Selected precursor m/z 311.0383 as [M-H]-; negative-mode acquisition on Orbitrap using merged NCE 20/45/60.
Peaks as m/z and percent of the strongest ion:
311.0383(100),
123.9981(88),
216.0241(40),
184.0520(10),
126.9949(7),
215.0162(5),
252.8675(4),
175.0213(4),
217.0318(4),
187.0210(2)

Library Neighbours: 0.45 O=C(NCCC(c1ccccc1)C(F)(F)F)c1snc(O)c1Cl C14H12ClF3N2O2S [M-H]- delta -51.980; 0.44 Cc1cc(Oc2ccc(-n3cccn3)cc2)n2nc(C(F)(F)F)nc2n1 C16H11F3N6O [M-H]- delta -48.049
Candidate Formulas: C17H12O4S (-0.2 ppm), C15H14F2OS2 (+0.5 ppm), C10H6F6N4O (+3.2 ppm), C12H12F4O3S (+4.0 ppm); 46 CHNOPSFCl formulas within 5 ppm
Formula: C17H12O4S
Precursor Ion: C17H11O4S-
Smiles: c1(Sc2ccc(OC(=O)c3ccco3)cc2)ccc(O)cc1
Name: 4-[(4-hydroxyphenyl)sulfanyl]phenyl 2-furoate
